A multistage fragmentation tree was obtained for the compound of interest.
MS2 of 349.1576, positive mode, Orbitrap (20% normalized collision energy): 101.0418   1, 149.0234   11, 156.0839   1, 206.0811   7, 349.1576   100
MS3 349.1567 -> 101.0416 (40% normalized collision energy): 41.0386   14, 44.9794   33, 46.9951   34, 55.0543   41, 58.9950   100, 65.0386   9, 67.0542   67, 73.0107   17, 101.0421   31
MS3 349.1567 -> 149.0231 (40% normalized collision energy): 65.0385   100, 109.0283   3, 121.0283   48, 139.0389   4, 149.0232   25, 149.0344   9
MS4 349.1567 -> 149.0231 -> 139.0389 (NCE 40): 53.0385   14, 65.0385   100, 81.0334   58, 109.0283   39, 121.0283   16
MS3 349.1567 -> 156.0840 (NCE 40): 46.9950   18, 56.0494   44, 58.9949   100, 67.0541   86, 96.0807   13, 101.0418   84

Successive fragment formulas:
C18H25N2O3S+ -(C13H16N2O3)-> C5H9S+
C18H25N2O3S+ -(C10H20N2S)-> C8H5O3+
C18H25N2O3S+ -(C10H11NO3)-> C8H14NS+
1. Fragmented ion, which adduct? [M+H]+
2. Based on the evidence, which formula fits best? C18H24N2O3S
3. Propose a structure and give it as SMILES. O=C(c1ccc2c(c1)OCO2)N1CCCN(C2CCSCC2)CC1
